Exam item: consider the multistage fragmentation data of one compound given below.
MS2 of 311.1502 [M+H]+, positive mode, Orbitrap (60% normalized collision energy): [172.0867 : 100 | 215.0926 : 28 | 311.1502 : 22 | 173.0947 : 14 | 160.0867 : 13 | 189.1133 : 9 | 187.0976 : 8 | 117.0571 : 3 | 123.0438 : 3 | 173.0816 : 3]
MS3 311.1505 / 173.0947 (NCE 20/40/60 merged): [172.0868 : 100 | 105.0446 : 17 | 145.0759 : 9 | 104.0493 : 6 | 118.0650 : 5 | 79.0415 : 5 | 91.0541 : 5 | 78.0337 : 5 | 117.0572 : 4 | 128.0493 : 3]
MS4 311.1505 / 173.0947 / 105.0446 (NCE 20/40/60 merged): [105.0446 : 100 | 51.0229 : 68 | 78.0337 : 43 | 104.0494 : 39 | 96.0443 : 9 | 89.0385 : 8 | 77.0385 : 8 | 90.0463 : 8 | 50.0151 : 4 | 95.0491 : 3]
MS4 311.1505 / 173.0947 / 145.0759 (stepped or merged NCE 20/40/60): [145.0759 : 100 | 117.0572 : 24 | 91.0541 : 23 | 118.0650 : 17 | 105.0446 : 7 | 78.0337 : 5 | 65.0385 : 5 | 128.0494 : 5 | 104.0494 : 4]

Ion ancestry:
C17H19N4O2+, minus C7H8NO2 gives C10H11N3+, minus CH2N gives C9H9N2+
Formula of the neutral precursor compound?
C17H18N4O2
Translate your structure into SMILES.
Cc1cc(C(=O)NCc2cc(-c3ccncc3)nn2C)c(C)o1
